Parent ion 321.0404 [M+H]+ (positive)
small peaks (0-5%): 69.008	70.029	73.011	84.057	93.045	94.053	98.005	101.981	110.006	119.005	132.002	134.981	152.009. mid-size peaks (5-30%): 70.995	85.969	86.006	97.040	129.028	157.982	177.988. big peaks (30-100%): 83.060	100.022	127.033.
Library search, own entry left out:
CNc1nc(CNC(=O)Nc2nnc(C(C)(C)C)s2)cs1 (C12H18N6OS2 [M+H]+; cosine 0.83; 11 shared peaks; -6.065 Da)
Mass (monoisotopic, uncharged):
320.0326
Formula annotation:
C9H10F2N6OS2
Formula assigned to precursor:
C9H11F2N6OS2+
Can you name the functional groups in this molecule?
urea, thiazole
Structural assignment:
CNc1nc(CNC(=O)Nc2nnc(C(F)F)s2)cs1
Name:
1-[5-(difluoromethyl)-1,3,4-thiadiazol-2-yl]-3-{[2-(methylamino)-1,3-thiazol-4-yl]methyl}urea
Instrument:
Bruker timsTOF Pro 2
Which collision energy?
60 eV
Collision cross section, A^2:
168.3
